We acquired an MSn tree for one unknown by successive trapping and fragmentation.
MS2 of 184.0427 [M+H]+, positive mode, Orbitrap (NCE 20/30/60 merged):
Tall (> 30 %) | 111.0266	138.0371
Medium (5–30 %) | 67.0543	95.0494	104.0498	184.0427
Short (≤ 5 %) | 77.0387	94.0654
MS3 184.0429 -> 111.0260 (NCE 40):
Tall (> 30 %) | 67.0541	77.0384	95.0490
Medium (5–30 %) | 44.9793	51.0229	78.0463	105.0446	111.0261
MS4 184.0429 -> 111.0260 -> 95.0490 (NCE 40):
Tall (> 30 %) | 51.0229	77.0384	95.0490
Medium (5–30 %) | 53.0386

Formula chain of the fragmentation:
C8H10NO2S+ -(C2H3NO2)-> C6H7S+
{"formula": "C8H9NO2S", "smiles": "O=C(O)C1CCCc2scnc21"}
